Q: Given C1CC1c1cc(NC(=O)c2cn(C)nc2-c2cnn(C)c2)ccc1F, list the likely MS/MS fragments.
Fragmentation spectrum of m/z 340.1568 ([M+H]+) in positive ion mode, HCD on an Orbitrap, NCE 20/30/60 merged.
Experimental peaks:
pic 189.0771 / 100 = C9H9N4O+
pic 148.0506 / 27
pic 340.1565 / 26 = C18H19FN5O+
pic 162.0664 / 8
pic 120.0557 / 7
pic 174.0539 / 6 = C8H6N4O+
pic 135.0554 / 4
pic 42.0339 / 3
pic 134.0714 / 2
